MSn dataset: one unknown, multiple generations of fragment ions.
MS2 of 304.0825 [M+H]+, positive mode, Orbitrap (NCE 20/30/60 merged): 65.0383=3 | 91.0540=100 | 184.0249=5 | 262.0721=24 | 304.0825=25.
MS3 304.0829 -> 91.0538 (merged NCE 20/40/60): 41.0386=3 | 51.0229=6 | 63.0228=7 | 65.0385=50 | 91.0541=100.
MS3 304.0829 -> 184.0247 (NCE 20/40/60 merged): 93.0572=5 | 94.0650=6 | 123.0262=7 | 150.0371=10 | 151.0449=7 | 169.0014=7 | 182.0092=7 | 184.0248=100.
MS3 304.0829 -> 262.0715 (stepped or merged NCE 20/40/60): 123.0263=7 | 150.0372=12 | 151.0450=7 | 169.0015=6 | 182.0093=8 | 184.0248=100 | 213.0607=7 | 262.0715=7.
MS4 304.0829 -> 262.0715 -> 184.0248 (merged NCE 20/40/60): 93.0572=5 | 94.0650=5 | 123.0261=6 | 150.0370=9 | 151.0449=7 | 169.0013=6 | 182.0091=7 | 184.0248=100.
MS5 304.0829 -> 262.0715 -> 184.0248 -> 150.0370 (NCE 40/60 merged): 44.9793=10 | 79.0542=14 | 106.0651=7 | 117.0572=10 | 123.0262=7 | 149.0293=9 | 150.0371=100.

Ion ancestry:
C16H18NOS2+ -(C9H11NOS2)-> C7H7+
C16H18NOS2+ -(C8H8O)-> C8H10NS2+
C16H18NOS2+ -(C2H2O)-> C14H16NS2+ -(C6H6)-> C8H10NS2+ -(H2S)-> C8H8NS+
What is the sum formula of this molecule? C16H17NOS2
2D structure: c1(C(C)=O)c(SC)cc(C)n(Cc2ccccc2)c1=S
